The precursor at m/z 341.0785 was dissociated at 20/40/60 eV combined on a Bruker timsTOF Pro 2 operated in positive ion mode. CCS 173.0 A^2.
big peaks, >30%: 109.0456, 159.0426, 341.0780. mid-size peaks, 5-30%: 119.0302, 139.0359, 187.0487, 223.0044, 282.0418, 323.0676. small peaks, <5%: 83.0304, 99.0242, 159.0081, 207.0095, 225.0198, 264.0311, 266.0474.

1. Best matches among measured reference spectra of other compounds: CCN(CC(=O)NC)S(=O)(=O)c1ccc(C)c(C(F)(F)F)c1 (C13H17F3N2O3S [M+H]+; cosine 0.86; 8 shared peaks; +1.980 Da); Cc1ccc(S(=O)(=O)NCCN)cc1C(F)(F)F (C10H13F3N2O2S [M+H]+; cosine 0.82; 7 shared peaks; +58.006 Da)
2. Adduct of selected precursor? [M+H]+
3. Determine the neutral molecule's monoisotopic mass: 340.0705
4. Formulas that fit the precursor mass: C11H13F4N4O2P (0.0 ppm), C12H15F3N2O4S (+2.2 ppm), C15H12ClF3N4 (+2.8 ppm); 116 CHNOPSFCl formulas within 10 ppm
5. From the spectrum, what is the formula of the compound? C12H15F3N2O4S
6. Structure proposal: CNC(=O)C(CO)NS(=O)(=O)c1ccc(C(F)(F)F)cc1C
